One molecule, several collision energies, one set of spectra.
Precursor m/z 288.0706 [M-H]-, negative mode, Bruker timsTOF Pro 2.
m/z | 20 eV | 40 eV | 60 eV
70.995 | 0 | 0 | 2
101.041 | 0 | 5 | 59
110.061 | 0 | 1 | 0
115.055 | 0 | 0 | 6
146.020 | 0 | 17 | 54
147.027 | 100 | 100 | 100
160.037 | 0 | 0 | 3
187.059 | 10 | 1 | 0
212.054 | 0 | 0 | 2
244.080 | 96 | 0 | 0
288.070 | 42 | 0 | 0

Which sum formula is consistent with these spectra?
C15H15NO3S
Q: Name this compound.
1-(3-methyl-1-benzothiophene-2-carbonyl)pyrrolidine-2-carboxylic acid
Structure, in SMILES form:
O=C(O)C1CCCN1C(=O)c1sc2ccccc2c1C
